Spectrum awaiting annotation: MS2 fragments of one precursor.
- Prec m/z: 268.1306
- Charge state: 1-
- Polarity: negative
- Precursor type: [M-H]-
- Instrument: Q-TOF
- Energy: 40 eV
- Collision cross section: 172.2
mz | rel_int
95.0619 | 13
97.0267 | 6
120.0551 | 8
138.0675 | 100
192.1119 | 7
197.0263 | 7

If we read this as [M-H]-, the neutral should be 268.1306 + 1.0073 = 269.1379 Da.
15 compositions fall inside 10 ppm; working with C12H19N3O4 (+1.2 ppm; RDBE 5).
Going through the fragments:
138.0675 C6H8N3O-, loss of C6H10O3
120.0551 C6H6N3-, loss of C6H12O4
95.0619 C5H7N2-, loss of C7H11NO4
We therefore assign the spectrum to COCC(C)(CC(=O)O)NC(=O)c1cc(C)n(C)n1, a compound of formula C12H19N3O4.
